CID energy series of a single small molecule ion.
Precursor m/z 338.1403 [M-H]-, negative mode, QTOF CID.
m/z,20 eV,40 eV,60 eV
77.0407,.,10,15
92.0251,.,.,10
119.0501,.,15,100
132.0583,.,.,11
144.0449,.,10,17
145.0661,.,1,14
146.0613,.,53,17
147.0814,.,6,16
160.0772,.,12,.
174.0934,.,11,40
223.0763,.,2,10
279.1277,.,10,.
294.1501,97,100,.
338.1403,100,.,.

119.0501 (C8H7O-) becomes the base peak at high energy, while 338.1403 (C20H20NO4-) holds that role at low energy.
FRAGMENTS	294.1501 C19H20NO2-, 279.1277 C18H17NO2-, 174.0934 C11H12NO-, 160.0772 C10H10NO-, 147.0814 C10H11O-, 146.0613 C9H8NO-, 145.0661 C10H9O-, 144.0449 C9H6NO-
FORMULA	C20H21NO4
SMILES	COc1cccc(C2CCN(C(=O)c3ccc(C(=O)O)cc3)CC2)c1
NAME	4-[4-(3-methoxyphenyl)piperidine-1-carbonyl]benzoic acid
